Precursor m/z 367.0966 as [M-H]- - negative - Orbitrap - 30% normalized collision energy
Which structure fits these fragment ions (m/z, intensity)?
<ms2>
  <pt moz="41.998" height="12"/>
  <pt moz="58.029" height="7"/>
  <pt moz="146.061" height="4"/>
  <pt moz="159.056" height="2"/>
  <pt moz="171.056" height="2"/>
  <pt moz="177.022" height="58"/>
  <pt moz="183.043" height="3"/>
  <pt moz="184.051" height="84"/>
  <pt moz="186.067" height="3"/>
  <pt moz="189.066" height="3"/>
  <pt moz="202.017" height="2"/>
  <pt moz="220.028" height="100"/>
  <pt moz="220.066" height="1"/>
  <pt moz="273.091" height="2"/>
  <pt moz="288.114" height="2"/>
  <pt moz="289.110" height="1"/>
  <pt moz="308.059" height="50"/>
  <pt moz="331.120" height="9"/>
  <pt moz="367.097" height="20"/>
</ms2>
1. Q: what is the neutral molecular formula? C19H17ClN4O2
2. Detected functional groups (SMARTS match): amide; benzene ring; pyrazole; aryl chloride
3. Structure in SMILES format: NC(=O)CC(NC(=O)c1cn[nH]c1-c1ccccc1Cl)c1ccccc1
